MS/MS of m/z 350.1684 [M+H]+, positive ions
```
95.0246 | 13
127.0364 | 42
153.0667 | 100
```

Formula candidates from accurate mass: C9H23F3N7O2P (+2.4 ppm), C18H21F2N3O2 (+2.7 ppm), C15H28ClN3O2S (+5.9 ppm), C11H26F3N5S2 (+8.5 ppm), C11H26F2N3O5P (+9.5 ppm); 50 CHNOPSFCl formulas within 10 ppm. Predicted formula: C18H21F2N3O2. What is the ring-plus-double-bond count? 9. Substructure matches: amide; methoxy; benzene ring; pyrazole; aryl fluoride. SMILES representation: COCCn1ccc(C(=O)NCC2(c3c(F)cccc3F)CCC2)n1. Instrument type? Bruker timsTOF Pro 2. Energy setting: 40 eV. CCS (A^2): 180.5.
